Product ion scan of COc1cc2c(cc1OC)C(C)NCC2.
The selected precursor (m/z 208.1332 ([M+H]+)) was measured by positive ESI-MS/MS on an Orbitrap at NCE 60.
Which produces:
```text
91.054;31
117.070;40
133.065;35
145.065;100
159.081;36
160.088;75
161.060;43
176.084;37
```
